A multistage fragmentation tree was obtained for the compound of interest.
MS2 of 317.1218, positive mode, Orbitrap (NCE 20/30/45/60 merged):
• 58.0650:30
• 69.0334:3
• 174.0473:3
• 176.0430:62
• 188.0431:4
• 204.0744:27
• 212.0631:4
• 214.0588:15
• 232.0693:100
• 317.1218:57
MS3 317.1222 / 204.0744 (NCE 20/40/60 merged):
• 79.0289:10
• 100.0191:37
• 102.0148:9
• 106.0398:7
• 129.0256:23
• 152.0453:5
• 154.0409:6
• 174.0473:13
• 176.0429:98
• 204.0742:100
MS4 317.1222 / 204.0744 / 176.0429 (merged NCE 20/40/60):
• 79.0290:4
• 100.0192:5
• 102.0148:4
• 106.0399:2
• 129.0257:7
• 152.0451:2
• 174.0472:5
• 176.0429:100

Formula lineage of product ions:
C13H16F3N4O2+, minus C5H7NO2 gives C8H9F3N3+, minus C2H4 gives C6H5F3N3+
- Which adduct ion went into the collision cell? [M+H]+
- Give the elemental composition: C13H15F3N4O2
- What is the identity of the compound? N-cyclopropyl-4-[4-(trifluoromethyl)pyrimidin-2-yl]morpholine-2-carboxamide
- Structure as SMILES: O=C(NC1CC1)C1CN(c2nccc(C(F)(F)F)n2)CCO1
